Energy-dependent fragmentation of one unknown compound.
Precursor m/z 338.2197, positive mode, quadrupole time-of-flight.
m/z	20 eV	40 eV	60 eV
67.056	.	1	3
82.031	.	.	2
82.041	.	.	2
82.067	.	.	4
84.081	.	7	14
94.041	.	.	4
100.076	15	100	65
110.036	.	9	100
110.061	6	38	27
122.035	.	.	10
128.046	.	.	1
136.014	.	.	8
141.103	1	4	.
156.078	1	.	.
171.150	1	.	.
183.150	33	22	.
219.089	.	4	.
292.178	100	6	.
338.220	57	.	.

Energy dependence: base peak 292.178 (C14H22N5O2+) at low CE -> 110.036 (C4H4N3O+) at high CE.
1. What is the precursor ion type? [M+H]+
2. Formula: C16H27N5O3
3. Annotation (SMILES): CCOC(=O)c1ncn(C2CCN(C(=O)N(C)C(C)C)CC2)c1N
